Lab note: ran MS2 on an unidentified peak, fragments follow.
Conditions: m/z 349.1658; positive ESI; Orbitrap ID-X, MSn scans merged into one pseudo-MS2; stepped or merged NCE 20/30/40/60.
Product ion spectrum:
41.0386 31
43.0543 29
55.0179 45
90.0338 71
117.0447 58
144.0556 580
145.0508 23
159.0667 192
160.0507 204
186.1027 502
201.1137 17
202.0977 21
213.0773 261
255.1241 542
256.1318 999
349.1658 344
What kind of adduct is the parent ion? [M+H]+
What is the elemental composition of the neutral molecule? C20H20N4O2
Give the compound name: 6-[5-(1-PHENOXYETHYL)-1,2,4-OXADIAZOL-3-YL]-1-PROPYL-1H-1,3-BENZODIAZOLE
Write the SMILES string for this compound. CCCn1cnc2ccc(-c3noc(C(C)Oc4ccccc4)n3)cc21
